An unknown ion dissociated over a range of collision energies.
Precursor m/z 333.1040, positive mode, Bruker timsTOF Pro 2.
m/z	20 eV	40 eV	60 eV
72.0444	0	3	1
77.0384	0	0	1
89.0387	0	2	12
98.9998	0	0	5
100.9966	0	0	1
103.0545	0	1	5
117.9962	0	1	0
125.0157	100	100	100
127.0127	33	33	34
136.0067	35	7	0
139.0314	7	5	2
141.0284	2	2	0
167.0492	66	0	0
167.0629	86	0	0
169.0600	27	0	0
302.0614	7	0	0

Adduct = [M+H]+
Formula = C14H21ClN2O3S
Smiles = CNS(=O)(=O)CC(=O)N(C)C(c1ccccc1Cl)C(C)C
